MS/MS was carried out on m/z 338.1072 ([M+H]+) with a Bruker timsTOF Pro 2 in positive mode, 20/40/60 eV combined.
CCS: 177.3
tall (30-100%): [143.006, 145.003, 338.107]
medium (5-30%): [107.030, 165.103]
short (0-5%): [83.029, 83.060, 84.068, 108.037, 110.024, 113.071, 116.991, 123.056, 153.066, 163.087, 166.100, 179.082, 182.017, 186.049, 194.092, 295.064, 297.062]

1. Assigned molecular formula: C16H17ClFN3O2
2. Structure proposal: c1(C)cc(C(=O)N2CCN(Cc3c(F)cccc3Cl)CC2)no1
3. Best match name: 1-[(2-chloro-6-fluorophenyl)methyl]-4-(5-methyl-1,2-oxazole-3-carbonyl)piperazine
